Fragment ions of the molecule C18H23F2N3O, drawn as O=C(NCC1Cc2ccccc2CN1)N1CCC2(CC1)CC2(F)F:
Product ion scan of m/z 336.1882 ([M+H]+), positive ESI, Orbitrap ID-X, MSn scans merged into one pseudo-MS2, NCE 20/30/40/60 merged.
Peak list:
51.0229		23 = C4H3+
77.0385		21 = C6H5+
79.0542		20 = C6H7+
85.0395		34 = C3H5N2O+
91.0542		25 = C7H7+
95.0491		21 = C6H7O+
105.0698		100 = C8H9+
115.0542		26 = C9H7+
117.0698		57 = C9H9+
146.0963		29 = C10H12N+
148.0931		20 = C7H12F2N+
189.1022		61 = C11H13N2O+
